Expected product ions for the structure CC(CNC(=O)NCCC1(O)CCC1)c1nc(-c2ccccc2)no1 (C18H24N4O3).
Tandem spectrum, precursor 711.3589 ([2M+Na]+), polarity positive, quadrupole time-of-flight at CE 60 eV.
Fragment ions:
138.090 7 C6H13NNaO+
152.033 3
226.096 20 C11H13N3NaO+
231.111 2
249.121 4
252.075 3 C12H11N3NaO2+
367.174 100 C18H24N4NaO3+
CCS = 253.3
